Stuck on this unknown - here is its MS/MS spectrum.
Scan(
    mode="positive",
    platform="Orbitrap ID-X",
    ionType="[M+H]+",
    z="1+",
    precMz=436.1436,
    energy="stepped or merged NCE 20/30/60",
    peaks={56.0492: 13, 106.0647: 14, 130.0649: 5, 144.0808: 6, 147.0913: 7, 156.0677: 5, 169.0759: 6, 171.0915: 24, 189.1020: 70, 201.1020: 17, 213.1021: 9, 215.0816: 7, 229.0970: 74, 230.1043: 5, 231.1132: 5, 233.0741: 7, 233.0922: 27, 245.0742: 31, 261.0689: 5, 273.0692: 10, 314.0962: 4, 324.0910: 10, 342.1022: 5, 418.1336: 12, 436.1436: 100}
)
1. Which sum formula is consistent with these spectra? C22H21N5O3S
2. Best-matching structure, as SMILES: Cc1c(C(=O)CSc2n[nH]c(COc3ccccc3)n2)c(=O)n(-c2ccccc2)n1C
